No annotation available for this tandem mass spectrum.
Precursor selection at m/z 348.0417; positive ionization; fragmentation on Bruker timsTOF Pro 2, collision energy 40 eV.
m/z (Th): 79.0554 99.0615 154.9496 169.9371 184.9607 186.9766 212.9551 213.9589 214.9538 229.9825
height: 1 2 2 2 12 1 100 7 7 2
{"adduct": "[M+H]+", "formula": "C14H16BrF2NO2", "smiles": "COc1ccc(Br)c(C(=O)NCC2CCCC2(F)F)c1"}
